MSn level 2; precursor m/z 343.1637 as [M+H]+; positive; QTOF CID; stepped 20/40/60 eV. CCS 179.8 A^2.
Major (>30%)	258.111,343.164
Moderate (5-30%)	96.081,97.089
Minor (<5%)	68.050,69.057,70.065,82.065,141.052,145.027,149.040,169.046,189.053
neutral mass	342.1555
precursor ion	C17H22F3N2O2+
fragments	258.111 C13H15F3NO+, 189.053 C9H8F3O+, 145.027 C7H4F3+, 97.089 C6H11N+, 96.081 C6H10N+, 82.065 C5H8N+
formula	C17H21F3N2O2
rdbe	7
groups	amide, tertiary amine, benzene ring, pyrrolidine, trifluoromethyl
smiles	O=C(NC1CC1)C1CCCN1CCOc1ccc(C(F)(F)F)cc1
